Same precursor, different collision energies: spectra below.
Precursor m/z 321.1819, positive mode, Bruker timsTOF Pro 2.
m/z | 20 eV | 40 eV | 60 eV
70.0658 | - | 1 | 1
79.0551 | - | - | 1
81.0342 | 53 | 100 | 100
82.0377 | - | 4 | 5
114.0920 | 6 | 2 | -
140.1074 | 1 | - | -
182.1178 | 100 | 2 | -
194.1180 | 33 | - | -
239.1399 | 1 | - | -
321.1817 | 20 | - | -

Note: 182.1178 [C10H16NO2+] is the top peak at low CE, replaced by 81.0342 [C5H5O+] once the energy is high.
1. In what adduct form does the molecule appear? [M+H]+
2. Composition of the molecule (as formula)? C17H24N2O4
3. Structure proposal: C1CCOC1CN(Cc1ccco1)C(=O)NC1CC2CCC1O2
